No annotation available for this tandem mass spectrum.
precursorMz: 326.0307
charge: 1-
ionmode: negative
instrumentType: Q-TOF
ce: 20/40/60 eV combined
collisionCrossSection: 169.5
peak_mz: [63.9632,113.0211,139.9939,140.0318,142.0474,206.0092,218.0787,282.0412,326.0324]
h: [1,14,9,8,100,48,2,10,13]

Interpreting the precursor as [M-H]- gives M = 326.0307 + 1.0073, i.e. 327.0380 Da.
Accurate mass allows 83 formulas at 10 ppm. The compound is C14H11F2NO4S (+0.9 ppm, 9 rings plus double bonds).
Formulas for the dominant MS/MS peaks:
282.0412 C13H10F2NO2S-, loss of carbon dioxide (CO2)
206.0092 C7H6F2NO2S-, loss of C7H4O2
142.0474 C7H6F2N-, loss of C7H4O4S
139.9939 C6H4O2S-, loss of C8H6F2NO2
113.0211 C6H3F2-, loss of C8H7NO4S
Suggested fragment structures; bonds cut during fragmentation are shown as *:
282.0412 *c1cccc(S(=O)(=O)N(C)c2ccc(F)c(F)c2)c1
206.0092 *S(=O)(=O)N(C)c1ccc(F)c(F)c1
142.0474 *N(C)c1ccc(F)c(F)c1
139.9939 *c1cccc(S(*)(=O)=O)c1
Taken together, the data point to 3-[(3,4-difluorophenyl)(methyl)sulfamoyl]benzoic acid (C14H11F2NO4S; CN(c1ccc(F)c(F)c1)S(=O)(=O)c1cccc(C(=O)O)c1).
